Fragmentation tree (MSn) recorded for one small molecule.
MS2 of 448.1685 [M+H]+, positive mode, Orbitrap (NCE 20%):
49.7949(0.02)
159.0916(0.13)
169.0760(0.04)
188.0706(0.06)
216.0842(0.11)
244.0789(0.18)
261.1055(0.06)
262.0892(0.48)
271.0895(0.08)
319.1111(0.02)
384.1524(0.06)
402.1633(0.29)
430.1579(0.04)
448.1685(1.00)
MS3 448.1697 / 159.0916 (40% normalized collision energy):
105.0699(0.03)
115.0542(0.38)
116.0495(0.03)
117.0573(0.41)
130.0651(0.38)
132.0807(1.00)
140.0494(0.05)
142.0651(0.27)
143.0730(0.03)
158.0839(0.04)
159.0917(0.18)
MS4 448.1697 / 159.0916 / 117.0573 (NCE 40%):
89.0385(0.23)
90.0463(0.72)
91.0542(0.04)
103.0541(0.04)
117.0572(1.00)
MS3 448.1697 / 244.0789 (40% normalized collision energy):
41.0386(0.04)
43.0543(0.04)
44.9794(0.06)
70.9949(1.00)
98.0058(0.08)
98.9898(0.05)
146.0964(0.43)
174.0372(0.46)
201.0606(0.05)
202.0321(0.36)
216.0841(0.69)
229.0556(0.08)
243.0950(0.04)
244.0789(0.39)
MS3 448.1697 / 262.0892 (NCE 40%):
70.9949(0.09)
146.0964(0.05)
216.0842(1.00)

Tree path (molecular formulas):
C25H26N3O3S+, minus C15H15NO3S gives C10H11N2+, minus C2H4N gives C8H7N+
C25H26N3O3S+, minus C11H12N2O2 gives C14H14NOS+
- Predicted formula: C25H25N3O3S
- Structure, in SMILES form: CC(C)c1ccc(-c2nc(CC(=O)NC(Cc3c[nH]c4ccccc34)C(=O)O)cs2)cc1
- Name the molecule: (2S)-3-(1H-indol-3-yl)-2-(2-{2-[4-(propan-2-yl)phenyl]-1,3-thiazol-4-yl}acetamido)propanoic acid
